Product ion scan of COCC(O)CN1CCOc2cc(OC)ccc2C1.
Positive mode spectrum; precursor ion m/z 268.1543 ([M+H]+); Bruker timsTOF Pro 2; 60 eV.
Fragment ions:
77.0398 | 48
79.0554 | 45
82.0661 | 22
91.0550 | 33
98.0606 | 46
100.0766 | 100
103.0550 | 14
105.0708 | 30
107.0497 | 14
115.0553 | 10
124.0532 | 14
137.0606 | 20
Collision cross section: 159.9
